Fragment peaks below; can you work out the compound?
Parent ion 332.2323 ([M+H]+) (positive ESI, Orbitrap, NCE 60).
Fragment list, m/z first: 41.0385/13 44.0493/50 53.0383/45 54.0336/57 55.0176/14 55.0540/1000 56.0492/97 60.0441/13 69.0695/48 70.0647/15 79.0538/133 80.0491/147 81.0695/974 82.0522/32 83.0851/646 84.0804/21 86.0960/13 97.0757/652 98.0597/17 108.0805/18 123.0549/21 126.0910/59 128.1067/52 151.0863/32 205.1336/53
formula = C19H29N3O2
smiles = O=C(CC1CCCC1)NC1CCC(c2nc(CC3CC3)no2)CC1
